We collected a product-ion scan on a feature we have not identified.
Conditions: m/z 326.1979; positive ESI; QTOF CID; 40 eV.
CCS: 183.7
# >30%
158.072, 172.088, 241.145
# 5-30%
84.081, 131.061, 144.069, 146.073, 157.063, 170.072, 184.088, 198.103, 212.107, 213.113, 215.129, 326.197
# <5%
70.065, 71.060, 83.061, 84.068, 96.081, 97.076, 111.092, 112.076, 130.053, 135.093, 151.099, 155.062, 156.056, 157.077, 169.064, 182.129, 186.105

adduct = [M+H]+
neutral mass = 325.1903
formula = C18H23N5O
groups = amide, tertiary amine, aniline nitrogen, pyridine, piperazine
smiles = C1CN(C(C)C(=O)NC2CC2)CCN1c1ccnc2ccncc12
